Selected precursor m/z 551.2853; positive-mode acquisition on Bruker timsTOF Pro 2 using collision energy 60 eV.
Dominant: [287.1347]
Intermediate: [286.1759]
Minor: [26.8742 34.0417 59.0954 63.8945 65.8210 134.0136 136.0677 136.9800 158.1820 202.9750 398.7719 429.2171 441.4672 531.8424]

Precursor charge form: [2M+Na]+. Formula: C14H20N2O3. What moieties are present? amide, methoxy, secondary amine, benzene ring, morpholine. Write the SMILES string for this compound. COc1ccccc1CN(C)C(=O)C1CNCCO1.
